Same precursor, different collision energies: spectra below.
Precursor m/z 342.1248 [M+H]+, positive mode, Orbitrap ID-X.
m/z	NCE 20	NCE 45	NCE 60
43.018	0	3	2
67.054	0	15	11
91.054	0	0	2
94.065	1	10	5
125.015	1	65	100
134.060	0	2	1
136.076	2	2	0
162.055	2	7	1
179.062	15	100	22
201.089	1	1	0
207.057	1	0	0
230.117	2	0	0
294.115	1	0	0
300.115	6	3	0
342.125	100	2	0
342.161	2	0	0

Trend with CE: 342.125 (C20H21ClNO2+) dominant early, 125.015 (C7H6Cl+) dominant late.
Fragments: 179.062 C11H12Cl+, 125.015 C7H6Cl+, 94.065 C6H8N+, 67.054 C5H7+
Formula: C20H20ClNO2
Smiles: CC(=O)c1cccc(NC(=O)C2(c3ccc(Cl)cc3)CCCC2)c1
